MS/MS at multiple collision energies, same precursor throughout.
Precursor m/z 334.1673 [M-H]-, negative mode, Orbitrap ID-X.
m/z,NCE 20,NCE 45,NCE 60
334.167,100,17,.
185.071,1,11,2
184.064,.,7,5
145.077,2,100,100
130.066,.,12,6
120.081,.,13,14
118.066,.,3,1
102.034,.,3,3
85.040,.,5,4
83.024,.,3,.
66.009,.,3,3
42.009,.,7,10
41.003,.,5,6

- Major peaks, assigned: 130.066 C9H8N-; 120.081 C8H10N-
- From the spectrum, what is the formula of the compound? C19H21N5O
- Structure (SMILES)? Cc1ccc(Nc2n[nH]nc2C(=O)N(C)Cc2ccccc2)cc1C
- Identify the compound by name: N-benzyl-5-((3,4-dimethylphenyl)amino)-N-methyl-1H-1,2,3-triazole-4-carboxamide
